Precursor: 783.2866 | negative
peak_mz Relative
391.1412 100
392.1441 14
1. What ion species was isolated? [2M-H]-
2. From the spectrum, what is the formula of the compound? C21H20N4O4
3. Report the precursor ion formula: C42H39N8O8-
4. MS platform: Bruker timsTOF Pro 2
5. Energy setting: 20 eV
6. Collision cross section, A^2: 279.6
